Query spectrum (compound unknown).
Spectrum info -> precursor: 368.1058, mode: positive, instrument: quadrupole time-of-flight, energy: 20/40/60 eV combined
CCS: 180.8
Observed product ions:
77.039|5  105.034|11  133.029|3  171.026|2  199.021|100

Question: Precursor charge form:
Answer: [M+H]+
Question: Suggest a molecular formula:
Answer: C16H15F2N3O5
Question: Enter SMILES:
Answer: Cc1noc(C2COCCN2C(=O)c2ccc3c(c2C)OC(F)(F)O3)n1
